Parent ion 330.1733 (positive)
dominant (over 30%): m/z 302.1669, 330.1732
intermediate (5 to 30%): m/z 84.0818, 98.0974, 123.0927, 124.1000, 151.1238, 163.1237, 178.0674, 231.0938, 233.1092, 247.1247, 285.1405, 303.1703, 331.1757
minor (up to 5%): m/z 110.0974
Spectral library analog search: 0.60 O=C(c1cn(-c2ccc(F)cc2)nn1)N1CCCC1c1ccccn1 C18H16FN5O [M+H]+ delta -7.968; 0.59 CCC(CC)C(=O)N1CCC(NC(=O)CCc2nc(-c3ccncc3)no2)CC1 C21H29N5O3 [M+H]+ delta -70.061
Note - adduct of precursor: [M+H]+
Predicted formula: C17H20FN5O
Assigned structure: n1(C2CCN(c3ccccc3F)C2=O)cc(CN2CCCC2)nn1
Substance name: 1-(2-fluorophenyl)-3-{4-[(pyrrolidin-1-yl)methyl]-1H-1,2,3-triazol-1-yl}pyrrolidin-2-one
Which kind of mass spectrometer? Bruker timsTOF Pro 2
Which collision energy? 20 eV
Collision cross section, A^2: 184.6
